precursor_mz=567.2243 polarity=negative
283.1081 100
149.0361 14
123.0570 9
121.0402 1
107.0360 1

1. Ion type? [2M-H]-
2. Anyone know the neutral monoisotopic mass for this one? 284.1161
3. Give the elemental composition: C16H16N2O3
4. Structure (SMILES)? C1COC(C(=O)NCc2cncc(O)c2)c2ccccc21
5. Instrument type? Bruker timsTOF Pro 2
6. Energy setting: stepped 20/40/60 eV
7. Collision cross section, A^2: 237.9
